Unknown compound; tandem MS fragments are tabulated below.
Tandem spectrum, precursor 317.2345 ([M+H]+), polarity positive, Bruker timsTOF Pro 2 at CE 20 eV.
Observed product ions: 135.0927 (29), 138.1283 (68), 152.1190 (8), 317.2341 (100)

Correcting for [M+H]+, the parent compound comes out at 317.2345 - 1.0073 = 316.2272 Da.
Accurate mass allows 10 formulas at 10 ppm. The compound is C18H28N4O (+2.9 ppm, 7 rings plus double bonds).
Peak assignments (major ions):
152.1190 C8H14N3+, loss of C10H15NO
138.1283 C9H16N+, loss of C9H13N3O
135.0927 C8H11N2+, loss of C10H18N2O
Parts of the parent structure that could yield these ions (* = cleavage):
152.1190 *NCc1cc(C2CC2)nn1C
138.1283 *C1NCCC2CCCCC21
135.0927 *Cc1cc(C2CC2)nn1C
This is N-[(3-cyclopropyl-1-methyl-1H-pyrazol-5-yl)methyl]-decahydroisoquinoline-1-carboxamide (C18H28N4O): Cn1nc(C2CC2)cc1CNC(=O)C1NCCC2CCCCC21
